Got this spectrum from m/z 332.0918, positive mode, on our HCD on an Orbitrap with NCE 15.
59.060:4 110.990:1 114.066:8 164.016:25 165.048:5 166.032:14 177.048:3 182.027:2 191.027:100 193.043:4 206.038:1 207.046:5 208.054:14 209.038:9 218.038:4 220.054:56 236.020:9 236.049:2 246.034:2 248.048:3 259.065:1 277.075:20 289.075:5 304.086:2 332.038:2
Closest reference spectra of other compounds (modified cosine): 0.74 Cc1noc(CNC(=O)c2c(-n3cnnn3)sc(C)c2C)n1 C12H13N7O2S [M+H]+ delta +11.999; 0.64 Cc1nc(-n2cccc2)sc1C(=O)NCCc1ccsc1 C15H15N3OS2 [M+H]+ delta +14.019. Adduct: [M+H]+. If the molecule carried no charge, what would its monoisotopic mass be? 331.0851. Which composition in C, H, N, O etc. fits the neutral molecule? C13H13N7O2S. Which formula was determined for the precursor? C13H14N7O2S+. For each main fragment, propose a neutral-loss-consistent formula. 220.054 C10H10N3OS+; 166.032 C8H8NOS+; 164.016 C8H6NOS+. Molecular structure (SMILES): Cc1noc(CNC(=O)c2c(-n3cnnn3)sc3c2CCC3)n1.
